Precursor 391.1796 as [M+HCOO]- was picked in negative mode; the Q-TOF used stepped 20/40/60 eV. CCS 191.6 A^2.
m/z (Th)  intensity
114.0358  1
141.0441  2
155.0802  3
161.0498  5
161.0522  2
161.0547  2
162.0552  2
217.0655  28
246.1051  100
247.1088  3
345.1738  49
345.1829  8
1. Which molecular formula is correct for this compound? C18H23FN4O2
2. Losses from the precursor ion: CH2O2 (formic acid from the adduct) to 345.1738
3. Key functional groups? amide; benzene ring; pyrazole; aryl fluoride
4. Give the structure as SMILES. c1c(C(=O)N(CC)CC(=O)NC(C)(C)C)ccc(-n2cccn2)c1F
